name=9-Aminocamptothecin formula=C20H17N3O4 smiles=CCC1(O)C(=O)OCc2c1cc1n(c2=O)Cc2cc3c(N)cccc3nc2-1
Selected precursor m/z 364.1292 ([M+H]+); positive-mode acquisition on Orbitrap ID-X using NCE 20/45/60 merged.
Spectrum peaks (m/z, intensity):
{183.0792(361); 234.1027(202); 235.1105(341); 236.1184(159); 263.1053(130); 264.1133(202); 320.1396(849); 364.1294(999)}
